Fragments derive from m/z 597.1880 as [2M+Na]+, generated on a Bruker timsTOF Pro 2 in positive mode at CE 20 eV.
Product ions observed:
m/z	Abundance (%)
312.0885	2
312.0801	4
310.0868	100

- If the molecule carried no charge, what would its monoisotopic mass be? 287.0980
- What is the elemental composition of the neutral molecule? C16H17NO2S
- Assign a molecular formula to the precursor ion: C32H34N2NaO4S2+
